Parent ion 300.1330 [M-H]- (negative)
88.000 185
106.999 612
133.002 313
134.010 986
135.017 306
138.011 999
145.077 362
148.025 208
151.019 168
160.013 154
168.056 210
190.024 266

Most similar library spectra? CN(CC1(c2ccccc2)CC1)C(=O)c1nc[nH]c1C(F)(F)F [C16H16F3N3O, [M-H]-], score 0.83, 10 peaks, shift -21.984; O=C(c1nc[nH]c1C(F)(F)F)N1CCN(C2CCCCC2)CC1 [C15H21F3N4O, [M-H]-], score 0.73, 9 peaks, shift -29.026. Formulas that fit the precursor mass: C14H18F3N3O (+0.3 ppm), C9H24FN5OS2 (-1.2 ppm), C12H23F3NO2P (-5.2 ppm); 28 CHNOPSFCl formulas within 10 ppm. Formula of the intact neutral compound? C14H18F3N3O. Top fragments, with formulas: 190.024 C6H3F3N3O-, 138.011 C5HFN3O-, 135.017 C4H2F3N2-, 134.010 C4HF3N2-, 133.002 C4F3N2-. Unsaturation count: 6. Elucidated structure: CC(C)C1N(C(=O)c2nc[nH]c2C(F)(F)F)CC12CCC2. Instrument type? Bruker timsTOF Pro 2. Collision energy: 60 eV. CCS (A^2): 168.1.
